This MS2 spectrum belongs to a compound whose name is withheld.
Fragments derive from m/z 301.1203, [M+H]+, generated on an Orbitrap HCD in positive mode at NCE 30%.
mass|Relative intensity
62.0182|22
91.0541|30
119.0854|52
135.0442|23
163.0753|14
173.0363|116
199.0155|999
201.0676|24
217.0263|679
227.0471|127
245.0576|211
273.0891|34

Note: [M+H]+ assumed; M = 301.1203 - 1.0073 = 300.1130 Da.
Q: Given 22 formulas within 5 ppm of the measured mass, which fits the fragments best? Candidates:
C15H21ClO4 +0.6 ppm, 99%
C14H21O5P +1.2 ppm, 99%
C12H23F2O2PS +1.9 ppm, 95%
C14H21O5P and C15H21ClO4 tie on the fragments. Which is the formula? C14H21O5P (+1.2 ppm, RDBE 5).
The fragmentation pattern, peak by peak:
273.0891 C12H18O5P+, loss of ethylene (C2H4)
245.0576 C10H14O5P+, loss of C4H8
227.0471 C10H12O4P+, loss of C4H10O
119.0854 C9H11+, loss of C5H11O5P
Structure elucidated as CCOC(=O)c1ccc(CP(=O)(OCC)OCC)cc1; its formula is C14H21O5P.
